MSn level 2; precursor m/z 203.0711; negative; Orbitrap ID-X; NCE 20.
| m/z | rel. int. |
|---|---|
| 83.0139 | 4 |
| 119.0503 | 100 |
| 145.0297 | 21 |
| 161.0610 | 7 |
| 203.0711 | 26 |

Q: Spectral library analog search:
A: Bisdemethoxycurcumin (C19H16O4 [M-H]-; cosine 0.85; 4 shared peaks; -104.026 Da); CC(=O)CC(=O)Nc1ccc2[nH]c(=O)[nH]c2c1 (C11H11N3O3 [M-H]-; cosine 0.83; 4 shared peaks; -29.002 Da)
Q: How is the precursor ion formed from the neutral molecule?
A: [M-H]-
Q: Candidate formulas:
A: C10H14F2S (-0.3 ppm), C12H12O3 (-1.3 ppm), C6H13N4O2P (+3.7 ppm), C5H12N6OS (-4.7 ppm); 5 CHNOPSFCl formulas within 5 ppm
Q: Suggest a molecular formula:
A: C12H12O3
Q: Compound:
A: (3Z,5E)-4-hydroxy-6-(4-hydroxyphenyl)hexa-3,5-dien-2-one
Q: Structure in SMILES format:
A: C(O)(C=Cc1ccc(O)cc1)=CC(C)=O
